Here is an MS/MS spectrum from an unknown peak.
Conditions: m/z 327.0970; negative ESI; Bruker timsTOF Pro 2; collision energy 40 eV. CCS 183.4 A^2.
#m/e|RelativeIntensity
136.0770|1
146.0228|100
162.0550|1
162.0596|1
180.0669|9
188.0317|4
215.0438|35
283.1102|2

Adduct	[M-H]-
Formula	C15H15F3N2O3
Smiles	O=C(NC1CC2CC(C(=O)O)CC21)c1cc(C(F)(F)F)ccn1
